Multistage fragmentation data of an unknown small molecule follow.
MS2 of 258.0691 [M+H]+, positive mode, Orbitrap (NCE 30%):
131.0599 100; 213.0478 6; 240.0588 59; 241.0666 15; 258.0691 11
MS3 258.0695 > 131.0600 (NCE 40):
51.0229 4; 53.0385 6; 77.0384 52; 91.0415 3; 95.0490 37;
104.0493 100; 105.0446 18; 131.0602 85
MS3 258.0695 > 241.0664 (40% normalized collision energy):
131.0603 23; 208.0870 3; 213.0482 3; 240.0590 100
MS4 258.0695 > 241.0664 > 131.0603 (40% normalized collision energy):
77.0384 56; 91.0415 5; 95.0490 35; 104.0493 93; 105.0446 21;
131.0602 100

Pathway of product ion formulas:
C13H12N3OS+ -(C5H5NOS)-> C8H7N2+
C13H12N3OS+ -(HO)-> C13H11N3S+ -(C5H4NS)-> C8H7N2+
{"formula": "C13H11N3OS", "smiles": "ON=C(Cc1nc2ccccc2[nH]1)c1cccs1"}
